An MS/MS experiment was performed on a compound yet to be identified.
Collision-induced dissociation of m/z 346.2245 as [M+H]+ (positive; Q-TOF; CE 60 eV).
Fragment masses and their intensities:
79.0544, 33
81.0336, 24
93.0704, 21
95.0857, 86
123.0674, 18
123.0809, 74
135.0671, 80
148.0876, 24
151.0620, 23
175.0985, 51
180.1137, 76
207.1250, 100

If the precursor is [M+H]+, then M = 346.2245 - 1.0073 = 345.2172 Da.
Q: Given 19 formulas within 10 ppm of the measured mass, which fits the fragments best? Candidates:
C15H28FN5O3 -1.1 ppm, 51%
C18H27N5O2 +2.2 ppm, 97%
C16H32N3O3P -2.6 ppm, 51%
C13H28ClN9 +4.6 ppm, 56%
C18H27N5O2 explains the most fragment signal, so it is taken as the formula (+2.2 ppm, 8 rings plus double bonds).
Fragment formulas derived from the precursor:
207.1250 C10H15N4O+, loss of C8H13NO
180.1137 C9H14N3O+, loss of C9H14N2O
175.0985 C9H11N4+, loss of C9H17NO2
148.0876 C8H10N3+, loss of C10H18N2O2
135.0671 C6H7N4+, loss of C12H21NO2
123.0809 C8H11O+, loss of C10H17N5O
95.0857 C7H11+, loss of C11H17N5O2
81.0336 C5H5O+, loss of C13H23N5O
79.0544 C6H7+, loss of C12H21N5O2
Pieces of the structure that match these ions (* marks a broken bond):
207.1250 *CC1CC(OC)CN1c1cc(N)ncn1
180.1137 *c1cc(N2CC(OC)CC2*)ncn1
175.0985 *CC1CC(*)CN1c1cc(N)ncn1
123.0809 *C(=O)C=C1CCCCC1
Identified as COC1CC(CNC(=O)C=C2CCCCC2)N(c2cc(N)ncn2)C1 (molecular formula C18H27N5O2).
Mirror-image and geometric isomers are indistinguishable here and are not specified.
